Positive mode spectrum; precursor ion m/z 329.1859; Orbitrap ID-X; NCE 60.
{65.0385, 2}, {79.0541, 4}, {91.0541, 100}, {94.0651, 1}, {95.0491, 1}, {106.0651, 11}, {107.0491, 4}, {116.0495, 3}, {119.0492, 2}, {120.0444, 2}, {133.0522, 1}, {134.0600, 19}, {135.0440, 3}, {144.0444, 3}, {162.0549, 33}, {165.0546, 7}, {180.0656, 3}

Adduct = [M+H]+
Candidate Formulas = C19H24N2O3 (-0.2 ppm), C17H26F2N2S (+0.4 ppm), C11H28N4O5S (+1.8 ppm); 17 CHNOPSFCl formulas within 5 ppm
Formula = C19H24N2O3
Fragments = 162.0549 C9H8NO2+; 134.0600 C8H8NO+; 91.0541 C7H7+
Class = Benzenoids > Benzene and substituted derivatives > Benzoic acids and derivatives
Groups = amide, phenol, alcohol, secondary amine, benzene ring
Smiles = CC(CCc1ccccc1)NCC(O)c1ccc(O)c(C(N)=O)c1
Name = labetalol
